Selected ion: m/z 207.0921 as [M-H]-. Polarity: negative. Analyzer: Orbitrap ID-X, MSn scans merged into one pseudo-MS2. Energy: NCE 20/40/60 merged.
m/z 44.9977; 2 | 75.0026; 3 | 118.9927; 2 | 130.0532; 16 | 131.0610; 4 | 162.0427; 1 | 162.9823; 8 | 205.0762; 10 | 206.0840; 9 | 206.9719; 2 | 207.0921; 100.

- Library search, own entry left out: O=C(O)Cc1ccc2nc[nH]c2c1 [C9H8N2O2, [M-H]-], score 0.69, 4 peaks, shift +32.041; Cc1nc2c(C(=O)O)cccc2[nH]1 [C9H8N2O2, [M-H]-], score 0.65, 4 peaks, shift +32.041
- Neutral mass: 208.1000
- Which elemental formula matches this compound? C14H12N2
- Major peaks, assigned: 131.0610 C8H7N2-; 130.0532 C8H6N2-
- Classification: Organoheterocyclic compounds > Benzimidazoles
- What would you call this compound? Bendazol
- Canonical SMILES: c1ccc(Cc2nc3ccccc3[nH]2)cc1
- Taxa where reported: Illicium verum
